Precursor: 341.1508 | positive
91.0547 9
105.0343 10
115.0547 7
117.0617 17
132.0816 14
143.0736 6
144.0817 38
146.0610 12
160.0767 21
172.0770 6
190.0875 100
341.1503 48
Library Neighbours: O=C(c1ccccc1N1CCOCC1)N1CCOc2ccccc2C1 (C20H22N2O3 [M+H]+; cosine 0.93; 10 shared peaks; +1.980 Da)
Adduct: [M+H]+
Formula: C19H20N2O4
Diagnostic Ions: 105.0343 = benzoyl; 91.0547 = benzyl/tropylium
Smiles: O=C(O)c1ccc(CNC(=O)c2ccccc2N2CCOCC2)cc1
Instrument: Bruker timsTOF Pro 2
Collision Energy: stepped 20/40/60 eV
Ccs: 185.7
